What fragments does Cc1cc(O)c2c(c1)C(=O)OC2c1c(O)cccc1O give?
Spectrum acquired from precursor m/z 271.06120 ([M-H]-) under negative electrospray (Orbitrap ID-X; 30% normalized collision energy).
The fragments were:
strong (>30%): 109.02947 209.06032 227.07064 271.06000
medium (5-30%): 159.04518 161.02444 183.08127 199.07611
weak (<5%): 159.08156 181.06567 212.04741 225.05510
